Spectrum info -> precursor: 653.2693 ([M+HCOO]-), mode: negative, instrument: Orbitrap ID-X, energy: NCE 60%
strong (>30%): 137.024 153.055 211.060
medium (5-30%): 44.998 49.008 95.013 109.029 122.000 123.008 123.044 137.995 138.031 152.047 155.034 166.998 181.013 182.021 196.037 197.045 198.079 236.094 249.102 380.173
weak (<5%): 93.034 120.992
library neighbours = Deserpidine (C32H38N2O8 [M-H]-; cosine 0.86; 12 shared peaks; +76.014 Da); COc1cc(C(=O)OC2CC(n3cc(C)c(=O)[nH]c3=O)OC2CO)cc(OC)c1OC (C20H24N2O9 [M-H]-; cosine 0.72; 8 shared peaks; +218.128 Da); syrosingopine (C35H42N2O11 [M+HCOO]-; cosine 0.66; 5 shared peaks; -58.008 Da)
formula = C33H40N2O9
class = Alkaloids and derivatives / Yohimbine alkaloids
smiles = COC(=O)C1C2CC3c4[nH]c5cc(OC)ccc5c4CCN3CC2CC(OC(=O)c2cc(OC)c(OC)c(OC)c2)C1OC
name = reserpine
